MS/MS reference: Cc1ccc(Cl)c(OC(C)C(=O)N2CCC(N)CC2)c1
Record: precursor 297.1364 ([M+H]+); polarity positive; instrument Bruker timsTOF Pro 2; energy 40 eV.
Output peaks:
dominant (30-100%): 83.0733 [C5H9N+], 105.0705 [C8H9+], 141.0478 [C8H10Cl+], 169.0423 [C9H10ClO+] | intermediate (5-30%): 82.0656 [C5H8N+], 84.0809 [C5H10N+], 125.0160 [C7H6Cl+], 134.0733
Collision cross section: 167.8
